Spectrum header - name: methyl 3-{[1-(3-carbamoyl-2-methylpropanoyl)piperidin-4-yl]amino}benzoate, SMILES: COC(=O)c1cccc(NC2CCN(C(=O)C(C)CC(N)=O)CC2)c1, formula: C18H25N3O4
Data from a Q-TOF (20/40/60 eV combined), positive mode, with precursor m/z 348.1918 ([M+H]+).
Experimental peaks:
BIG PEAKS (> 30 %): 331.167 | MID-SIZE PEAKS (5–30 %): 84.082 130.066 190.087 204.103 233.093 235.145 | SMALL PEAKS (≤ 5 %): 82.066 110.061 128.071 131.073 152.108 158.061 162.056 216.103
